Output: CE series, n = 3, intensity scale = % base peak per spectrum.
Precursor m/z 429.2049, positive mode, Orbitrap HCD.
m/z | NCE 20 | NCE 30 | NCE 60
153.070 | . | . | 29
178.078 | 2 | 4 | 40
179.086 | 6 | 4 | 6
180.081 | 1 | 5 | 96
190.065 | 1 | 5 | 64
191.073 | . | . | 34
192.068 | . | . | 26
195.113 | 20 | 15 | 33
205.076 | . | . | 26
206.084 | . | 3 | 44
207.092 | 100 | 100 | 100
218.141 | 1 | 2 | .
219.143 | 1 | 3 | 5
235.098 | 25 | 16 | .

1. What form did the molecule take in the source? [M+H-H2O]+
2. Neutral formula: C24H26N6O3
3. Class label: Benzene and substituted derivatives / Biphenyls and derivatives
4. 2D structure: [nH]1nnc(-c2ccccc2-c2ccc(Cn3c(CCC)nc(C(C)(C)O)c3C(=O)O)cc2)n1
5. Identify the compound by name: Olmesartan
